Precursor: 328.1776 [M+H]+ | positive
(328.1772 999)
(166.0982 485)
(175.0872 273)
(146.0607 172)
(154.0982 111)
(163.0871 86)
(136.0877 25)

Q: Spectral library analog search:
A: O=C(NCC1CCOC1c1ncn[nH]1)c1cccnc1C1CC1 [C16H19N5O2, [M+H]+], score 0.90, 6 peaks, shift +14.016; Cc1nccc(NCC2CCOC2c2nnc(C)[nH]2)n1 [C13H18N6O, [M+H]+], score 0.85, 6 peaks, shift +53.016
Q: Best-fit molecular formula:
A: C17H21N5O2
Q: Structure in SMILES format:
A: Cc1nnc(C2OCCC2CNC(=O)c2cccnc2C2CC2)[nH]1
Q: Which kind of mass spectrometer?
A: Bruker timsTOF Pro 2
Q: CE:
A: 20 eV
Q: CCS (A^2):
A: 181.0
